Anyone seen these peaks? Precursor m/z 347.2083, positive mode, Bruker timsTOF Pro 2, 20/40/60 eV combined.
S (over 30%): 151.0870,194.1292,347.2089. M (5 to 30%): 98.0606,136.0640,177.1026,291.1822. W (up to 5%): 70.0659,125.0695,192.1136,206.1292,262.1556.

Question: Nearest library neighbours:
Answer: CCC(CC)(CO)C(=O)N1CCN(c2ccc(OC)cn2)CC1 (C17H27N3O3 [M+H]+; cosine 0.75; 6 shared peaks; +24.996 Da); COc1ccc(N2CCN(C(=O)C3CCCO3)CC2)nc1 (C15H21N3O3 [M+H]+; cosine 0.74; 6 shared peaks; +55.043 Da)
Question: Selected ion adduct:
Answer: [M+H]+
Question: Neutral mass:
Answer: 346.2005
Question: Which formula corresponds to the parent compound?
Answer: C18H26N4O3
Question: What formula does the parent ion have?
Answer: C18H27N4O3+
Question: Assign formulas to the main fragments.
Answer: 291.1822 C15H23N4O2+, 194.1292 C10H16N3O+, 151.0870 C8H11N2O+, 136.0640 C7H8N2O+, 98.0606 C5H8NO+
Question: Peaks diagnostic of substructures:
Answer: 70.0659 = pyrrolinium (proline/pyrrolidine immonium)
Question: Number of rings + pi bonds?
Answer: 8
Question: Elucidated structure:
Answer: CCC(=O)N1CCC(C(=O)N2CCN(c3ccc(OC)cn3)CC2)C1
